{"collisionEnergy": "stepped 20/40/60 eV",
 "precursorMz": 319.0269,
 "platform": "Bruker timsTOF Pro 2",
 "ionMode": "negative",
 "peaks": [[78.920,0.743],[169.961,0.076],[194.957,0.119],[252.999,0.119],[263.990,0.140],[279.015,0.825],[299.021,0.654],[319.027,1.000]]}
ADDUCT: [M-H]-
FORMULA: C12H15BrF2N2O
SMILES: c1(C)c(Br)cncc1C(=O)NC(C)(C)C(C)(F)F
